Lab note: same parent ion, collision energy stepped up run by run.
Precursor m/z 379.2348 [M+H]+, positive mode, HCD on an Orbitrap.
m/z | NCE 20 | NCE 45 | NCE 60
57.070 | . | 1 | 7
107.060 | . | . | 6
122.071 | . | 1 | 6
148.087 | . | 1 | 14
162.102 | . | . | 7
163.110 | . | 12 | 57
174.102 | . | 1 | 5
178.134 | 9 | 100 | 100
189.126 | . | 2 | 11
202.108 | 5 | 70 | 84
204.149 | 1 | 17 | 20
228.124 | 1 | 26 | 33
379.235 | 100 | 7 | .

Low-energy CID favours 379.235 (C20H27N8+), whereas high-energy CID favours 178.134 (C10H16N3+).
Major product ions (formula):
228.124 C12H14N5+, 204.149 C12H18N3+, 202.108 C10H12N5+, 189.126 C11H15N3+, 178.134 C10H16N3+, 163.110 C9H13N3+, 148.087 C8H10N3+
Write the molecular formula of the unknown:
C20H26N8
Structure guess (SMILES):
Cc1ccn(-c2ccc(N3CCN(c4ccc(C(C)(C)C)nn4)CC3)nn2)n1
Common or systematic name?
3-[4-(6-tert-butylpyridazin-3-yl)piperazin-1-yl]-6-(3-methyl-1H-pyrazol-1-yl)pyridazine
